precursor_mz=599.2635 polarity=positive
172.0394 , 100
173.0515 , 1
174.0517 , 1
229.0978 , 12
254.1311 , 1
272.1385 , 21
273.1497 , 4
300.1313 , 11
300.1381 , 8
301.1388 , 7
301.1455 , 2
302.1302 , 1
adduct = [2M+H]+
formula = C16H17N3O3
groups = amide, lactam, benzene ring
smiles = CC1C(=O)NCCCN1C(=O)c1ccc(-c2cnco2)cc1
name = 3-methyl-4-[4-(1,3-oxazol-5-yl)benzoyl]-1,4-diazepan-2-one
instrument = Bruker timsTOF Pro 2
collision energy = 40 eV
ccs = 249.5
